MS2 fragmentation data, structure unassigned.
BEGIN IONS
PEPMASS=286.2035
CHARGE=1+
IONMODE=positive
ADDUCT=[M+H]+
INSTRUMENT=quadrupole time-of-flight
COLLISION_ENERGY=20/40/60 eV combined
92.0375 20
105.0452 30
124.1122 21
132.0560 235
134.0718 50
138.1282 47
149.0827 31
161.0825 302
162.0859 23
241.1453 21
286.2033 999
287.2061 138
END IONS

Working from [M+H]+: M = 286.2035 - 1.0073 = 285.1962 Da.
Exam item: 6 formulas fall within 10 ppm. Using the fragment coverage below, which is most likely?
C13H24FN5O -0.9 ppm, 10%
C16H23N5 +3.1 ppm, 82%
C13H27N5S -8.7 ppm, 10%
Scoring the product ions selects C16H23N5 (mass error +3.1 ppm, RDBE 8).
Key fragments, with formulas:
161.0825 C8H9N4+, loss of C8H15N
149.0827 C7H9N4+, loss of C9H15N
138.1282 C9H16N+, loss of C7H8N4
134.0718 C7H8N3+, loss of C9H16N2
132.0560 C7H6N3+, loss of C9H18N2
Fragment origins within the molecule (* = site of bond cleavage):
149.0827 *N(*)c1nc(C)nc2[nH]ccc12
138.1282 *CCC1(C*)CCCN(C)C1
134.0718 *c1nc(C)nc2[nH]ccc12
132.0560 *c1nc(C)nc2[nH]ccc12
Compound: 7-methyl-2-{2-methyl-7H-pyrrolo[2,3-d]pyrimidin-4-yl}-2,7-diazaspiro[4.5]decane. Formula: C16H23N5. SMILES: Cc1nc(N2CCC3(CCCN(C)C3)C2)c2cc[nH]c2n1.
